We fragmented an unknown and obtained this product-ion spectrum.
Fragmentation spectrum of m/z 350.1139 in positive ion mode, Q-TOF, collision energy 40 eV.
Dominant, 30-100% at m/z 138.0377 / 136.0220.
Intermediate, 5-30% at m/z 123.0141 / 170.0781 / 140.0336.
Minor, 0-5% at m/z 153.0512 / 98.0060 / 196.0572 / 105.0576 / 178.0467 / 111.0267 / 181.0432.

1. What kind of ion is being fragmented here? [M+H]+
2. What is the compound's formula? C17H17F2N3OS
3. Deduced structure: O=C(NC(c1nccs1)C1CC1)N1CCc2c(F)ccc(F)c2C1
